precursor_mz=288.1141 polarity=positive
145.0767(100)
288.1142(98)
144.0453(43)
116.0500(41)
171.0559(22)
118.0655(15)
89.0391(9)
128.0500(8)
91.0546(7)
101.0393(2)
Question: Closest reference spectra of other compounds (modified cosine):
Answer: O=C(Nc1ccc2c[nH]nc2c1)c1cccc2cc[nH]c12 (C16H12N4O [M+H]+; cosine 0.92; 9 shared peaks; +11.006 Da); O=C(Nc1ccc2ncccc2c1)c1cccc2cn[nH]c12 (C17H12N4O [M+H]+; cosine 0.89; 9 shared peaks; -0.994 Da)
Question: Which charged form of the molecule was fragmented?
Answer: [M+H]+
Question: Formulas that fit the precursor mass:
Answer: C18H13N3O (+3.3 ppm), C10H17F4N3S (-3.9 ppm), C8H19F2N5S2 (+6.4 ppm), C15H17N3OS (-8.4 ppm); 31 CHNOPSFCl formulas within 10 ppm
Question: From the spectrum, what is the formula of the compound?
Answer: C18H13N3O
Question: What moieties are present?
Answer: amide, benzene ring, pyridine, indole
Question: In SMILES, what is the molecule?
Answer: O=C(Nc1cnc2ccccc2c1)c1cccc2cc[nH]c12
Question: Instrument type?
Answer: Bruker timsTOF Pro 2
Question: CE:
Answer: stepped 20/40/60 eV
